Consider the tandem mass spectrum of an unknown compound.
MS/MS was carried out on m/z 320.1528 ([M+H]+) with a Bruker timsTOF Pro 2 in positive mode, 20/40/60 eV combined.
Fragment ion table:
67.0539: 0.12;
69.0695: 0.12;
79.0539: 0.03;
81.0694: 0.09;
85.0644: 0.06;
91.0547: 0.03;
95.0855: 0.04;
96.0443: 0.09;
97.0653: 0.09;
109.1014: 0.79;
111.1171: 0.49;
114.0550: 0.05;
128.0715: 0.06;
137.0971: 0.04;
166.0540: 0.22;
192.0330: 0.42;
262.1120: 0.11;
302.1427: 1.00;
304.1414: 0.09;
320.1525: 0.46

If [M+H]+ is correct, the neutral compound is 320.1528 - 1.0073 = 319.1455 Da.
Of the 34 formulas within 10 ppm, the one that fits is C14H25NO5S (+0.6 ppm, RDBE 3).
Can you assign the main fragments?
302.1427 C14H24NO4S+, loss of water (H2O)
192.0330 C6H10NO4S+, loss of C8H16O
166.0540 C5H12NO3S+, loss of C9H14O2
111.1171 C8H15+, loss of C6H11NO5S
109.1014 C8H13+, loss of C6H13NO5S
69.0695 C5H9+, loss of C9H17NO5S
67.0539 C5H7+, loss of C9H19NO5S
Substructures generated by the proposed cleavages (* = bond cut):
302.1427 *C(C)(C)CC(C(=O)NC1CS(=O)(=O)CC1OC)C(*)(C)C
192.0330 *C(=O)NC1CS(=O)(=O)CC1OC
166.0540 *NC1CS(=O)(=O)CC1OC
So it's COC1CS(=O)(=O)CC1NC(=O)C1CC(C)(C)OC1(C)C, which fits C14H25NO5S.
